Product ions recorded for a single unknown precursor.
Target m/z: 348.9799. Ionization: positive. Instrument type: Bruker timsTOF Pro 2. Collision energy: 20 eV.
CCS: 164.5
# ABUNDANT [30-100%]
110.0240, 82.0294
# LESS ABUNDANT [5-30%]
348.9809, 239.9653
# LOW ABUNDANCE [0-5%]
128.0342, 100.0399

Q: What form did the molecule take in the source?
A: [M+H]+
Q: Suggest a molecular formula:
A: C12H8BrF3N2O2
Q: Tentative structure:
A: O=C(Cc1ccon1)Nc1cc(C(F)(F)F)ccc1Br
